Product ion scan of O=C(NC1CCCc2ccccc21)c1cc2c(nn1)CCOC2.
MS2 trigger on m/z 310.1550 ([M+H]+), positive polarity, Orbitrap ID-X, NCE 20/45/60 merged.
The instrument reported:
m=77.038 i=73, m=80.049 i=24, m=91.054 i=225, m=105.033 i=33, m=107.060 i=107, m=116.062 i=28,
m=129.069 i=49, m=131.085 i=999, m=150.066 i=198, m=180.077 i=676, m=310.155 i=373
